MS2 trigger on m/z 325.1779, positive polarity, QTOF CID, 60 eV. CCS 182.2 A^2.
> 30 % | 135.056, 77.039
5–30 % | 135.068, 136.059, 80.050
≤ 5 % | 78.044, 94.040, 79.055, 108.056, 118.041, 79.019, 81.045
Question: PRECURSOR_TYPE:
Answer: [M+H]+
Question: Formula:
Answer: C17H20N6O
Question: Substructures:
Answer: amide, pyrazole, pyrimidine
Question: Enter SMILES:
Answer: CC(C)(C)n1nc(C(=O)Nc2ccnc3ccnn23)cc1C1CC1
